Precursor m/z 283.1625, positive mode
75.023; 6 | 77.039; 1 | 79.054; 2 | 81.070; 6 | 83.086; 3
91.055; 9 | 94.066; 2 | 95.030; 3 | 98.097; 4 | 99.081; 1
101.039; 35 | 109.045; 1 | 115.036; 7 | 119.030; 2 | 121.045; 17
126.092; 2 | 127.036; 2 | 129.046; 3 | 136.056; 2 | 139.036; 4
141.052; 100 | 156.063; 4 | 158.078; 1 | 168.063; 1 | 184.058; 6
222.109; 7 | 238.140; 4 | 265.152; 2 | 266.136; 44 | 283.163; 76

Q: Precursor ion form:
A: [M+H]+
Q: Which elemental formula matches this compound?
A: C15H20F2N2O
Q: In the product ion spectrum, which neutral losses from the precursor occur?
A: H3N (ammonia) to 266.136
Q: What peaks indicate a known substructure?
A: 91.055 = benzyl/tropylium
Q: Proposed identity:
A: 2-{[2-(3,4-difluorophenyl)ethyl]amino}cyclohexane-1-carboxamide
Q: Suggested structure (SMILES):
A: NC(=O)C1CCCCC1NCCc1ccc(F)c(F)c1
Q: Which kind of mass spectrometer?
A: Bruker timsTOF Pro 2
Q: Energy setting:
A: stepped 20/40/60 eV
Q: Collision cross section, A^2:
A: 162.4
